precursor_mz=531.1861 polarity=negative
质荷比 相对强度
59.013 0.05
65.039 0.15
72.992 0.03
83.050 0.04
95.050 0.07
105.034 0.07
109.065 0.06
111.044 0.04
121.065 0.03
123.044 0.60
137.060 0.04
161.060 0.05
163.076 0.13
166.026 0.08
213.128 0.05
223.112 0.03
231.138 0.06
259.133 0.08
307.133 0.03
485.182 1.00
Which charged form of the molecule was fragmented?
[M+HCOO]-
Which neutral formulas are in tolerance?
C15H32ClN8O6P (+1.6 ppm), C26H30O9 (-2.2 ppm), C14H28ClFN10O6 (+2.7 ppm); 151 CHNOPSFCl formulas within 5 ppm
Which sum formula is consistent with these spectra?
C26H30O9
Molecular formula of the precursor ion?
C27H31O11-
Fragment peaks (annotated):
259.133 C16H19O3-; 166.026 C8H6O4-; 163.076 C10H11O2-; 123.044 C7H7O2-; 109.065 C7H9O-; 105.034 C7H5O-; 95.050 C6H7O-; 65.039 C5H5-
Which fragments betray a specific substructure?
59.013 = acetate or sugar cross-ring ion
Natural-product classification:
Terpenoids / Triterpenoids
Chemical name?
Rutaevin
Resolved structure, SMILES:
CC1(C)OC2CC(=O)OCC23C1C(=O)C(O)C1(C)C3CCC2(C)C(c3ccoc3)OC(=O)C3OC321
Which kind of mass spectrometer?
Orbitrap ID-X
Collision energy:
stepped or merged NCE 15/20/60
